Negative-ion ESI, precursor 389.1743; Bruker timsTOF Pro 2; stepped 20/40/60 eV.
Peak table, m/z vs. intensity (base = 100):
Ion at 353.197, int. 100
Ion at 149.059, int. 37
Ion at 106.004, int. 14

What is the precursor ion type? [M+Cl]-
Molecule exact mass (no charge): 354.2056
Which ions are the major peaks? 353.197 C20H25N4O2-, 106.004 C4N3O-
Formula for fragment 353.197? C20H25N4O2-
Elemental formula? C20H26N4O2
Q: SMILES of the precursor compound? O1CCN(C(CNc2oc(C(C)C)nc2C#N)c2ccc(C)cc2)CC1
